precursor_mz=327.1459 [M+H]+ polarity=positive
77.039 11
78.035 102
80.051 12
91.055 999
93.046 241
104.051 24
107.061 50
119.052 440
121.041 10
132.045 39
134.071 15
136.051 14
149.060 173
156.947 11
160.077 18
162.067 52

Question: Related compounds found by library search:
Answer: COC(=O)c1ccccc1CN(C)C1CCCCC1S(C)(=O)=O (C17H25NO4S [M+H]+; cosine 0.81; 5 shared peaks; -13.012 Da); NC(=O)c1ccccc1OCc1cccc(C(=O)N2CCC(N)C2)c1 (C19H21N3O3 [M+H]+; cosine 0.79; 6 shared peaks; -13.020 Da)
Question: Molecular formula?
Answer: C17H18N4O3
Question: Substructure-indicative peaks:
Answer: 91.055 = benzyl/tropylium
Question: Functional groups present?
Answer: amide; methoxy; benzene ring; pyridine
Question: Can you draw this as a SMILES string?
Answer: COCc1ccccc1C(=O)NCCn1nc2ccccn2c1=O
Question: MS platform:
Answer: Bruker timsTOF Pro 2
Question: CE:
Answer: 60 eV
Question: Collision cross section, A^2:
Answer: 175.7
